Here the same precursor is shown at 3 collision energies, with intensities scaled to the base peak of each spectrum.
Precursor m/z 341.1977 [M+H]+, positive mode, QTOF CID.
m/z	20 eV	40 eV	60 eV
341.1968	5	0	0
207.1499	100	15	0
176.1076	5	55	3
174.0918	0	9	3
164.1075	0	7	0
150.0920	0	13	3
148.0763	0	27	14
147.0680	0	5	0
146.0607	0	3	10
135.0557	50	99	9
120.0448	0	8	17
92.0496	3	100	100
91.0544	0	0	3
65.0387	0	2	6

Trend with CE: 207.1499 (C12H19N2O+) dominant early, 92.0496 (C6H6N+) dominant late.
formula: C19H24N4O2
smiles: CCN1CC(CN(C)C(=O)NCc2ccccn2)Oc2ccccc21
name: 3-[(4-ethyl-3,4-dihydro-2H-1,4-benzoxazin-2-yl)methyl]-3-methyl-1-[(pyridin-2-yl)methyl]urea
